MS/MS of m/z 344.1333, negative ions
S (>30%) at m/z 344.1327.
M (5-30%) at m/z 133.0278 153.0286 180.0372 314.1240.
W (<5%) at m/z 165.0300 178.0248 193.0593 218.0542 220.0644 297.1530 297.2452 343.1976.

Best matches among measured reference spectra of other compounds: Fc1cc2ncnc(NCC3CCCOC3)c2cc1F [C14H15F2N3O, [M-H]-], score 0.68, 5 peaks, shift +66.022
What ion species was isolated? [M-H]-
Mass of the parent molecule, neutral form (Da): 345.1401
Anyone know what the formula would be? C17H17F2N5O
Give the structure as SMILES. CCn1ccnc1C1OCCC1Nc1ncnc2cc(F)c(F)cc12
MS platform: Bruker timsTOF Pro 2
CE: 20/40/60 eV combined
Collision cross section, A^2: 188.7
